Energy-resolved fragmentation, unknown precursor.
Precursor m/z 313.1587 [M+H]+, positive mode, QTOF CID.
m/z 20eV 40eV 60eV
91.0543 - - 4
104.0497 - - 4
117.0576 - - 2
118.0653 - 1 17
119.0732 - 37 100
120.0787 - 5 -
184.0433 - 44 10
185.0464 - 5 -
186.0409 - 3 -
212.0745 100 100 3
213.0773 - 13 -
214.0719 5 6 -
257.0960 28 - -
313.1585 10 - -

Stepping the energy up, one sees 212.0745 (C10H14NO2S+) lose its lead to 119.0732 (C8H9N+).
Main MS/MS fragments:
257.0960 C11H17N2O3S+, 212.0745 C10H14NO2S+, 184.0433 C8H10NO2S+, 119.0732 C8H9N+, 118.0653 C8H8N+
Deduce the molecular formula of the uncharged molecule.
C15H24N2O3S
Can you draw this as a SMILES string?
CCS(=O)(=O)c1ccc(N(C)CC(=O)NC(C)(C)C)cc1
